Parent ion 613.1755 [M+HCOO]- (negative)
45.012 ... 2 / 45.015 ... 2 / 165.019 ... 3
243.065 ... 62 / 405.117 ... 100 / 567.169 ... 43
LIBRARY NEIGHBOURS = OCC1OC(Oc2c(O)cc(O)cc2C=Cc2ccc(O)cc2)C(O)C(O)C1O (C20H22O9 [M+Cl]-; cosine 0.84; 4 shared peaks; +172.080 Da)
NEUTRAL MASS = 568.1792
FORMULA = C26H32O14
PRECURSOR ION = C27H33O16-
GROUPS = phenol; alcohol; glycoside; benzene ring
SMILES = OCC1OC(Oc2cc(O)cc(C=Cc3ccc(OC4OC(CO)C(O)C(O)C4O)cc3O)c2)C(O)C(O)C1O
NAME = Mulberroside A
MAIN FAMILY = Moraceae
INSTRUMENT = Orbitrap ID-X
COLLISION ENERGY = 20% (normalized)
